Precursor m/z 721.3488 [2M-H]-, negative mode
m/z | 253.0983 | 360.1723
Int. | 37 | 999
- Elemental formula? C22H23N3O2
- Which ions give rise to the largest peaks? 360.1723 C22H22N3O2-; 253.0983 C15H13N2O2-
- Predicted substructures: amide; aniline nitrogen; benzene ring; pyridine; piperidine
- Write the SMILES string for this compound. Cc1ccccc1NC1CCN(C(=O)c2cc(=O)c3ccccc3[nH]2)CC1
- MS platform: Bruker timsTOF Pro 2
- Collision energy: 60 eV
- Collision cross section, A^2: 275.5
